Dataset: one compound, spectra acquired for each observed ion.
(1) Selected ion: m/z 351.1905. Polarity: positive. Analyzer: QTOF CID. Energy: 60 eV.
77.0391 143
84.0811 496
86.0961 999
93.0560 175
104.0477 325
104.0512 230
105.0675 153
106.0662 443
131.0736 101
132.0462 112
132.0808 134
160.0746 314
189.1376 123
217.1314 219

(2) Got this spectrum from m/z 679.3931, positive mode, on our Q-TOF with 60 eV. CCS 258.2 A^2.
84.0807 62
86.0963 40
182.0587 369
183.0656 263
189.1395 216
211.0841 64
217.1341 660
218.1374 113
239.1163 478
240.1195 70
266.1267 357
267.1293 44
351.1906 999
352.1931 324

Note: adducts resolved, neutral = 328.2013 from 351.1905 as [M+Na]+, 328.2019 from 679.3931 as [2M+Na]+.
1. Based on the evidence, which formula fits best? C17H24N6O
2. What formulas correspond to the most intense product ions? from the [M+Na]+ precursor, 106.0662 C7H8N+, 104.0512 C7H6N+, 104.0477 C5H7NNa+, 86.0961 C5H12N+, 84.0811 C5H10N+
3. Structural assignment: CCCn1nnnc1CN(CC)C1CCN(c2ccccc2)C1=O
